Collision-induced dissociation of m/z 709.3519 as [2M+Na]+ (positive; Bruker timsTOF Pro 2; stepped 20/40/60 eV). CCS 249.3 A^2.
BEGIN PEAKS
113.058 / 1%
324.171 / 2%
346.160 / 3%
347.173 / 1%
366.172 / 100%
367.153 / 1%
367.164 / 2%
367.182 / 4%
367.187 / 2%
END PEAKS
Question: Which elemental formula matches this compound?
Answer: C18H22FN5O
Question: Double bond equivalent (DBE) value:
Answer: 10
